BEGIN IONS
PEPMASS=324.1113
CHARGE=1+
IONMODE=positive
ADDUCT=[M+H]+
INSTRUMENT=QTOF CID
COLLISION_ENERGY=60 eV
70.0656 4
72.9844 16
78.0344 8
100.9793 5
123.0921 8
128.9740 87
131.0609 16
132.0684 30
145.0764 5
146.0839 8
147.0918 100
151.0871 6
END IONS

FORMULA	C15H18ClN3O3
NAME	2-[(2S,4R)-1-(5-chlorofuran-2-carbonyl)-4-methoxypyrrolidin-2-yl]-4,5-dimethyl-1H-imidazole
SMILES	COC1CC(c2nc(C)c(C)[nH]2)N(C(=O)c2ccc(Cl)o2)C1
